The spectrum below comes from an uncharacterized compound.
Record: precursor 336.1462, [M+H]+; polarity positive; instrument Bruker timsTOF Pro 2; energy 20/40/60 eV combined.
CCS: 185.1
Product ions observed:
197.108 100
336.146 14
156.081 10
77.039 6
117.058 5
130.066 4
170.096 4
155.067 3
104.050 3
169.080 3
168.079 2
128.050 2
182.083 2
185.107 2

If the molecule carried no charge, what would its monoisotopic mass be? 335.1382
What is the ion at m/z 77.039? C6H5+
Formula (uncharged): C18H17N5O2
Proposed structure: O=C(NCc1nn(-c2ccccc2)c2c1CCC2)c1ccc(=O)[nH]n1
